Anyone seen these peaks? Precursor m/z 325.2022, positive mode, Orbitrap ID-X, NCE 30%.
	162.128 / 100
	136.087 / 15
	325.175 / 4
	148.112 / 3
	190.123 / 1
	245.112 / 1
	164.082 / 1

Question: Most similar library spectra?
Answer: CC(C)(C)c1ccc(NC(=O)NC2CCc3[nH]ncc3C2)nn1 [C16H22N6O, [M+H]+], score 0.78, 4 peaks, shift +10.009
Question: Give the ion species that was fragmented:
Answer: [M+H]+
Question: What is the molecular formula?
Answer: C19H24N4O
Question: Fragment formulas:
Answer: 162.128 C11H16N+, 148.112 C10H14N+, 136.087 C7H10N3+
Question: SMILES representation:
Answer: N(=Cc1cccc(C)n1)NC(=O)C(CC)Nc1ccc(C)cc1C
